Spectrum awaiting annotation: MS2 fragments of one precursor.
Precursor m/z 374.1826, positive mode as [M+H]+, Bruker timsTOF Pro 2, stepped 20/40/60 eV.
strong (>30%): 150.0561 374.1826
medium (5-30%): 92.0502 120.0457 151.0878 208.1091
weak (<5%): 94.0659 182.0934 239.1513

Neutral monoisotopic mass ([M+H]+): 374.1826 - 1.0073 = 373.1753 Da
Mass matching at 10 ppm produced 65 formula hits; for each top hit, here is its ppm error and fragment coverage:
C18H23N5O4 +0.9 ppm, 100%
C15H24FN5O5 -2.2 ppm, 100%
C13H24ClN9O2 +3.1 ppm, 100%
Candidate C18H23N5O4 preferred (+0.9 ppm, RDBE 10); candidates such as C15H24FN5O5 achieve the same coverage only with more heteroatom kinds.
Fragment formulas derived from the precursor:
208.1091 C10H14N3O2+, loss of C8H10N2O2
151.0878 C8H11N2O+, loss of C10H13N3O3
150.0561 C8H8NO2+, loss of C10H16N4O2
120.0457 C7H6NO+, loss of C11H18N4O3
94.0659 C6H8N+, loss of C12H16N4O4
92.0502 C6H6N+, loss of C12H18N4O4
Which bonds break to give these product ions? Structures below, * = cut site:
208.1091 *C1CCN(c2cc(=O)n(C)c(=O)n2C)C1
150.0561 *C(=O)c1ccc(C)nc1OC
120.0457 *c1ccc(C)nc1OC
94.0659 *c1ccc(C)nc1*
Final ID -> COc1nc(C)ccc1C(=O)NC1CCN(c2cc(=O)n(C)c(=O)n2C)C1 | C18H23N5O4
